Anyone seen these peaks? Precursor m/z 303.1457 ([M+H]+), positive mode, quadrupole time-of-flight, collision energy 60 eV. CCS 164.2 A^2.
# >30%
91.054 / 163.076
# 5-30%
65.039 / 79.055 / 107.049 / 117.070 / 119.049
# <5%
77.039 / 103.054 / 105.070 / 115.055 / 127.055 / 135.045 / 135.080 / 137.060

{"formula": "C15H18N4O3", "smiles": "c1(C(C)NC(=O)CCn2cncn2)ccc2c(c1)OCCO2"}
